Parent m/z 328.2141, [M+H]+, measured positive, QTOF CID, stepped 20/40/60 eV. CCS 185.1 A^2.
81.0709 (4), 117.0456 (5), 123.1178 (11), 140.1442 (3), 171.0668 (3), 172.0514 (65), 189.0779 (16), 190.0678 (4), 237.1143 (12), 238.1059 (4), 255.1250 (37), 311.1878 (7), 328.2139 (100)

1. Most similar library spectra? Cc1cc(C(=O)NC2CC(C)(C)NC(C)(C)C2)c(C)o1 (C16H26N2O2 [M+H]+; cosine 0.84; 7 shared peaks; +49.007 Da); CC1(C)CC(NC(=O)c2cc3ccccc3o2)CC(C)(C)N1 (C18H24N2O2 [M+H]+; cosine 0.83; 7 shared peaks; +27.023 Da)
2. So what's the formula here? C18H25N5O
3. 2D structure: CC1(C)CC(NC(=O)c2ncn(-c3ccccc3)n2)CC(C)(C)N1
4. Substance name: 1-phenyl-N-(2,2,6,6-tetramethylpiperidin-4-yl)-1H-1,2,4-triazole-3-carboxamide
